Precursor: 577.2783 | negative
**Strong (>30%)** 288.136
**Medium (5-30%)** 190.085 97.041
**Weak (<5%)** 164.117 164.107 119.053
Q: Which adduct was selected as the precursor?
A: [2M-H]-
Q: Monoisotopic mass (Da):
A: 289.1426
Q: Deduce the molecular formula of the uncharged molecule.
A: C15H19N3O3
Q: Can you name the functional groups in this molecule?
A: phenol; urea; benzene ring
Q: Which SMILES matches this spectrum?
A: o1nc(C)cc1NC(=O)NC(C)CCc1ccc(O)cc1
Q: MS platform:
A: Bruker timsTOF Pro 2
Q: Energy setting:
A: 20/40/60 eV combined
Q: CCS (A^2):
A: 225.9
